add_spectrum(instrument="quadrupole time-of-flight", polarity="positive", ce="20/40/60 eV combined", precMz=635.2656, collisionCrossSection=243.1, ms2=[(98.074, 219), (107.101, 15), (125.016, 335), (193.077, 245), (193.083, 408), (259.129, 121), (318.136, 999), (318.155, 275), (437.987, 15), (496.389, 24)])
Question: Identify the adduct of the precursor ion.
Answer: [2M+H]+
Question: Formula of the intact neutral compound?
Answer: C17H20ClN3O
Question: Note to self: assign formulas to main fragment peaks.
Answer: 318.136 C17H21ClN3O+; 125.016 C7H6Cl+
Question: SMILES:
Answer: O=C(NCc1ncc[nH]1)C1(c2cccc(Cl)c2)CCCCC1
